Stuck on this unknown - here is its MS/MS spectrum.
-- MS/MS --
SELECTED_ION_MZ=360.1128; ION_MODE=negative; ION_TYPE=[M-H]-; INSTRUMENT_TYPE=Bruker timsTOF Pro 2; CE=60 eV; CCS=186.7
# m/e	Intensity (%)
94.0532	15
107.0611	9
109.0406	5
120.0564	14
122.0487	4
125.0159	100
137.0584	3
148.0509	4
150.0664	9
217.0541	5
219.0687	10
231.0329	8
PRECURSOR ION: C18H19ClN3O3-
FORMULA: C18H20ClN3O3
RDBE: 10
SMILES: Cc1nn(Cc2ccc(Cl)cc2)c(C)c1C(=O)N1CCC(C(=O)O)C1
